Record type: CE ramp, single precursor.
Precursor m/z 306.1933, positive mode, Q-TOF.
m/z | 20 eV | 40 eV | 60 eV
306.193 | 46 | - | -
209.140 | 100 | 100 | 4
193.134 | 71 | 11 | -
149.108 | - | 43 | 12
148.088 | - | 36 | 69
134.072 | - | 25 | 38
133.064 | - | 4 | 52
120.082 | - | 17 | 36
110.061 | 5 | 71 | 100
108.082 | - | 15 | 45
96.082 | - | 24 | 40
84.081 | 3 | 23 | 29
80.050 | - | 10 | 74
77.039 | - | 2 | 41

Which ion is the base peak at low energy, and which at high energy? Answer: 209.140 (C10H17N4O+) and 110.061 (C6H8NO+), respectively.
Which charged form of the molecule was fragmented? [M+H]+. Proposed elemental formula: C15H23N5O2. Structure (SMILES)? Cc1nc(CN2CCCCC2c2nc(COC)n[nH]2)oc1C. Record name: 1-[(4,5-dimethyl-1,3-oxazol-2-yl)methyl]-2-[3-(methoxymethyl)-1H-1,2,4-triazol-5-yl]piperidine.
